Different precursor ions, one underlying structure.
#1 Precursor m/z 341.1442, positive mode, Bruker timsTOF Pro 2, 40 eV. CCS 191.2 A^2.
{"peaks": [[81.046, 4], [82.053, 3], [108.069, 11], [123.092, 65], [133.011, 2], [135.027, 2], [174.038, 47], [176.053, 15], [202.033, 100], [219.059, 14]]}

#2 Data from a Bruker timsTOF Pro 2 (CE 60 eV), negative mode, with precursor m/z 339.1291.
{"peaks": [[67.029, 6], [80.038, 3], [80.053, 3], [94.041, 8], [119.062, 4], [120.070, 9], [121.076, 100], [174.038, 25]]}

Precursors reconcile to 340.1369 from 341.1442 as [M+H]+; 340.1364 from 339.1291 as [M-H]-.
Formula:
C18H20N4OS
Can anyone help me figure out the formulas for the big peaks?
from the [M-H]- precursor, 174.038 C10H8NS-; 121.076 C7H9N2-; 120.070 C7H8N2-; 94.041 C4H4N3-; 67.029 C3H3N2-
2D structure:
Cc1nc(-c2ccc(C(=O)NC(c3ncc[nH]3)C(C)C)cc2)cs1
